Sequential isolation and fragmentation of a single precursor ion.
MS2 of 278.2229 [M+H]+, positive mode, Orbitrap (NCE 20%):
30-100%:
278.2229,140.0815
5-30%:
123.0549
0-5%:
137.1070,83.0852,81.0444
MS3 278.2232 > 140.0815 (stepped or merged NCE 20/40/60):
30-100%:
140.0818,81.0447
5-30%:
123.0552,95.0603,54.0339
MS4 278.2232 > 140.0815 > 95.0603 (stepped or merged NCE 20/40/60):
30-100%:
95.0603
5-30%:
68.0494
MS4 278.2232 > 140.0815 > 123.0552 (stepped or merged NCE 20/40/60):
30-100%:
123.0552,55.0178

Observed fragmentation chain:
C16H28N3O+ -(C10H18)-> C6H10N3O+ -(CH3NO)-> C5H7N2+
C16H28N3O+ -(C10H18)-> C6H10N3O+ -(H3N)-> C6H7N2O+
- Determine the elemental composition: C16H27N3O
- Give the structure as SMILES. CC1(C)CC(NC(=O)CCc2cn[nH]c2)CC(C)(C)C1
- Name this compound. 3-(1H-PYRAZOL-4-YL)-N-(3,3,5,5-TETRAMETHYLCYCLOHEXYL)PROPANAMIDE
